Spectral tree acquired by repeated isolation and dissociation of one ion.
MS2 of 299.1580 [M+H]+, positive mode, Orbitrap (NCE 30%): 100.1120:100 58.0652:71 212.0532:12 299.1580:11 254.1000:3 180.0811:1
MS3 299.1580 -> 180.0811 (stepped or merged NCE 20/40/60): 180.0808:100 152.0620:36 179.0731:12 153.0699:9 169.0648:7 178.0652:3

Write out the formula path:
C18H23N2S+ -(C5H13NS)-> C13H10N+
Q: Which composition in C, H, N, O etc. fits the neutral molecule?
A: C18H22N2S
Q: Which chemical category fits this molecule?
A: Benzothiazines / Phenothiazines
Q: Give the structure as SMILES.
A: CC(CN(C)C)CN1c2ccccc2Sc2ccccc21
Q: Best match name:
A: trimeprazine
